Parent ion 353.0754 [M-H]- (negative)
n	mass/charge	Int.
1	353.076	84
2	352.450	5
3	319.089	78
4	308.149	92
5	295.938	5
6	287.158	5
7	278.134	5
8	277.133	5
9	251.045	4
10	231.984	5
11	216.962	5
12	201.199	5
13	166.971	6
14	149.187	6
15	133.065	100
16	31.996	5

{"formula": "C14H18N4O3S2", "smiles": "Cc1cnc(NC(=O)NCc2ccc(S(=O)(=O)N(C)C)cc2)s1", "instrument": "Bruker timsTOF Pro 2", "collision_energy": "stepped 20/40/60 eV", "ccs": "206.8"}
